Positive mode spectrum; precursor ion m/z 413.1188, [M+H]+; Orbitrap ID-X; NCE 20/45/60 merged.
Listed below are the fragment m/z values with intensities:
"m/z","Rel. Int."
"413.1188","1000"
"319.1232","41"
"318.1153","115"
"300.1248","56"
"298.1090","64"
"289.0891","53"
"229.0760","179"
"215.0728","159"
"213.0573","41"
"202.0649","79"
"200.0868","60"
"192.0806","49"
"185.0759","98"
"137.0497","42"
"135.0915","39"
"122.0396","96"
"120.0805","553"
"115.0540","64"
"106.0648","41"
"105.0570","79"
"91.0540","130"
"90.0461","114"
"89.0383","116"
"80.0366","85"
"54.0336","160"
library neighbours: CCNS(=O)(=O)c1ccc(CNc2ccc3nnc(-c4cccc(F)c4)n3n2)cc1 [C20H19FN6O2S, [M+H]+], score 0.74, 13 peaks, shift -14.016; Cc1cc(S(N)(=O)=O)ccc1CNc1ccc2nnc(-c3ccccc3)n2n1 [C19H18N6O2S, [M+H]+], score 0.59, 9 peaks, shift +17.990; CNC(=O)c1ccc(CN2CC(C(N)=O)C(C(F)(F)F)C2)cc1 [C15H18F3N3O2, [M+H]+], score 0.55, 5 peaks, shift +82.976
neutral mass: 412.1118
candidate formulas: C19H17FN6O2S (-0.6 ppm), C21H18ClFN4O2 (+3.1 ppm), C14H21FN2O11 (-3.4 ppm); 113 CHNOPSFCl formulas within 5 ppm
formula: C19H17FN6O2S
fragments: 215.0728 C11H8FN4+; 91.0540 C7H7+; 89.0383 C7H5+
smiles: CNS(=O)(=O)c1ccc(CNc2ccc3nnc(-c4ccccc4F)n3n2)cc1
